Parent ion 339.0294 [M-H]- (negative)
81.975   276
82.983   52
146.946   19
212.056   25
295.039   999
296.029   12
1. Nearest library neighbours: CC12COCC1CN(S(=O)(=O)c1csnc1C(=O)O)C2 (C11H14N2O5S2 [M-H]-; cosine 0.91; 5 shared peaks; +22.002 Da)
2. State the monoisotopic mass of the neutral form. 340.0363
3. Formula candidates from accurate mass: C11H14F2N2O4S2 (+1.1 ppm), C9H15ClF2O9 (-1.7 ppm), C8H19Cl2N2O6P (+2.6 ppm); 135 CHNOPSFCl formulas within 10 ppm
4. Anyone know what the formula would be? C11H14F2N2O4S2
5. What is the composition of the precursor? C11H13F2N2O4S2-
6. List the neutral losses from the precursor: CO2 (carbon dioxide) to 295.039
7. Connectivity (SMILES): CC1CN(S(=O)(=O)c2csnc2C(=O)O)CC(C)C1(F)F
8. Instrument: Bruker timsTOF Pro 2
9. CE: 20/40/60 eV combined
10. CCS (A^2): 251.6
